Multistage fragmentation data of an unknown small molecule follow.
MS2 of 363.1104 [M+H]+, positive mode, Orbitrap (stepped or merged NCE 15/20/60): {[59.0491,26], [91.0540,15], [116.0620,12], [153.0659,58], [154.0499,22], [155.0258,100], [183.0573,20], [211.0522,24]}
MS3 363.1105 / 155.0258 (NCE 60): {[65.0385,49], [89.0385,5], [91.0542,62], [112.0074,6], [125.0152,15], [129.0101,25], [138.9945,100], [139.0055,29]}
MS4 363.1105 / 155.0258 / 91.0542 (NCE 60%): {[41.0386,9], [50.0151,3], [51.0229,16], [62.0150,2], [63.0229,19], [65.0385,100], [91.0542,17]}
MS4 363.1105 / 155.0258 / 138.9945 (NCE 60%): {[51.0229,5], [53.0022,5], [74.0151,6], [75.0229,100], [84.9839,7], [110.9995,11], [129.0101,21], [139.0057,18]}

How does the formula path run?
C18H20ClN2O4+, minus C10H12N2O3 gives C8H8ClO+, minus CH4 gives C7H4ClO+
Formula	C18H19ClN2O4
Smiles	CCC(NC(=O)c1cc(C2CC2)on1)(C(=O)OC)c1ccc(Cl)cc1
Name	methyl 2-(4-chlorophenyl)-2-[(5-cyclopropyl-1,2-oxazol-3-yl)formamido]butanoate
